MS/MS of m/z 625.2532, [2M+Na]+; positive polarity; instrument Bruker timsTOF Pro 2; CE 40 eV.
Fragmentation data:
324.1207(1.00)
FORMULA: C17H19NO4
FRAGMENTS: 324.1207 C17H19NNaO4+
